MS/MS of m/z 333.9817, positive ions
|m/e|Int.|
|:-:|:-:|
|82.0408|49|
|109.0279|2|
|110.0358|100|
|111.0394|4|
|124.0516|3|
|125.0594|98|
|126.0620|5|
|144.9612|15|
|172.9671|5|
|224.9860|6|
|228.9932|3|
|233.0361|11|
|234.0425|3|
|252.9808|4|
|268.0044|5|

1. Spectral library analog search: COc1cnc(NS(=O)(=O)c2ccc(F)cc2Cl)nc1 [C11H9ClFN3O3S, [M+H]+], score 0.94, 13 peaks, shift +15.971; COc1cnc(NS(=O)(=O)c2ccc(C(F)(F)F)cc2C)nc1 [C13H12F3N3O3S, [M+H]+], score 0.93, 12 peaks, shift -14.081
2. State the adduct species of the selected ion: [M+H]+
3. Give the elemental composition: C11H9Cl2N3O3S
4. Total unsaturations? 8
5. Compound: 2,3-dichloro-N-(5-methoxypyrimidin-2-yl)benzene-1-sulfonamide
6. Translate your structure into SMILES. COc1cnc(NS(=O)(=O)c2cccc(Cl)c2Cl)nc1
7. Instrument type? Bruker timsTOF Pro 2
8. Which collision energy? 40 eV
9. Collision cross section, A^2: 165.4
